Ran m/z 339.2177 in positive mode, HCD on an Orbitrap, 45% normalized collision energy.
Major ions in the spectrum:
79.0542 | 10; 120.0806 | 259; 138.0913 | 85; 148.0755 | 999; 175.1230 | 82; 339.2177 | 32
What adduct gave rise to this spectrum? [M+H]+. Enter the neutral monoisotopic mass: 338.2107. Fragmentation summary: 175.1230 C11H15N2+; 148.0755 C9H10NO+; 120.0806 C8H10N+. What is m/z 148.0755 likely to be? C9H10NO+. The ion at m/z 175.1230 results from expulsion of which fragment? C9H12N2O. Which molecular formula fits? C20H26N4O. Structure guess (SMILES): CN(C)c1cccc(C(=O)NCC2CCN(c3ccccn3)CC2)c1.
